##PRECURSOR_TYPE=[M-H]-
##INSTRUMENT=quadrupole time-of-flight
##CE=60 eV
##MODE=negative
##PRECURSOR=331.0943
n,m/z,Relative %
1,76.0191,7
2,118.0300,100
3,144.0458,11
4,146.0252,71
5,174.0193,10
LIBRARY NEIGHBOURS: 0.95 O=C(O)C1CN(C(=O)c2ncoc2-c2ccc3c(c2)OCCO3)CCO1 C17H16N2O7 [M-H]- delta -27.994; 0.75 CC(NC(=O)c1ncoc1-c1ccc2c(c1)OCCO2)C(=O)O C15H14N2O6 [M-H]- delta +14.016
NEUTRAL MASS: 332.1008
CANDIDATE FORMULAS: C17H20N2OS2 (-0.4 ppm), C11H19F3N2O4S (-0.6 ppm), C16H16N2O6 (+2.2 ppm), C16H19ClF2O3 (+7.5 ppm); 79 CHNOPSFCl formulas within 10 ppm
FORMULA: C16H16N2O6
FRAGMENTS: 174.0193 C9H4NO3-, 146.0252 C8H4NO2-, 144.0458 C9H6NO-
SMILES: c1cc(-c2ocnc2C(=O)N(C)CCC(=O)O)cc2c1OCCO2
